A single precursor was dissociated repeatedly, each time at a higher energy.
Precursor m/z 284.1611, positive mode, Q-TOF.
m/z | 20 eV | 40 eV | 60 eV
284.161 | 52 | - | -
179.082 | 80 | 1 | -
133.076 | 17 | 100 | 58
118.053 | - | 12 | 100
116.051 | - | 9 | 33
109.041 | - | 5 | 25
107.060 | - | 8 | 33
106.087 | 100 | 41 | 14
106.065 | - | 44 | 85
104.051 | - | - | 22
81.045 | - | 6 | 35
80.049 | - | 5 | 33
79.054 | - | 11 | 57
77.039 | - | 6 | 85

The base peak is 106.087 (C4H12NO2+) when the collision energy is low and 118.053 (C7H6N2+) when it is high.
1. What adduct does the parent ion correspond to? [M+H]+
2. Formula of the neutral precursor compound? C13H21N3O4
3. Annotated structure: CN(CC(O)CO)C(=O)c1c[nH]nc1C1CCOCC1
